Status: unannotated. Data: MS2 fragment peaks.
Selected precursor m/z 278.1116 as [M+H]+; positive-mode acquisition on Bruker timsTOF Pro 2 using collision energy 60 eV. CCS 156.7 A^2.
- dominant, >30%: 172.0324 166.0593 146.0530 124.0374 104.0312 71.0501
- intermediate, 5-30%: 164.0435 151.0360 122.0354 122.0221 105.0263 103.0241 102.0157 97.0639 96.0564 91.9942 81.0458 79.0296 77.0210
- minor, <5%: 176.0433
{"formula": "C11H14F3N3O2", "smiles": "Cn1nc(NC(=O)CC2CCCO2)cc1C(F)(F)F"}
